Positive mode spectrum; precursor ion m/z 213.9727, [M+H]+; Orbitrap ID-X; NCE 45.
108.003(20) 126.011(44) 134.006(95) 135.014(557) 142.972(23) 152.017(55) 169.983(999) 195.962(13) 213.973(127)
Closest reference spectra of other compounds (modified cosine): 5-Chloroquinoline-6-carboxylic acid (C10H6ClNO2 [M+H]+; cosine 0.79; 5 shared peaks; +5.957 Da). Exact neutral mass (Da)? 212.9651. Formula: C8H4ClNO2S. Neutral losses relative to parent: CO2 (carbon dioxide) to 169.983. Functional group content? carboxylic acid; pyridine; thiophene; aryl chloride. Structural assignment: O=C(O)c1sc2ncccc2c1Cl.
